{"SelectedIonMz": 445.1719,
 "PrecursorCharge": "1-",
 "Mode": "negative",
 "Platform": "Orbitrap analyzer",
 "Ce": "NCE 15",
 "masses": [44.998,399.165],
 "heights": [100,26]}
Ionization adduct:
[M+HCOO]-
What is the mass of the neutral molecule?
400.1733
Formulas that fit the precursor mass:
C15H33ClN4O2S2 (+0.9 ppm), C21H25FN4OS (+1.0 ppm), C20H32O4S2 (-1.3 ppm), C18H26F2N4O2S (-1.9 ppm); 57 CHNOPSFCl formulas within 5 ppm
MolecularFormula:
C21H25FN4OS
Annotate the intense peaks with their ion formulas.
399.165 C21H24FN4OS-
Functional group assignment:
amide, thioether, benzene ring, piperidine, aryl fluoride
Putative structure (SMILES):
O=C(CSc1ccc(F)cc1)NC1CCN(c2cc3c(nn2)CCCC3)CC1
